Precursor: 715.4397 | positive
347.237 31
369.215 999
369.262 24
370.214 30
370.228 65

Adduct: [2M+Na]+
Formula: C20H30N2O3
Precursor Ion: C40H60N4NaO6+
Fragments: 369.215 C20H30N2NaO3+
Instrument: Bruker timsTOF Pro 2
Collision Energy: 20 eV
Ccs: 258.9
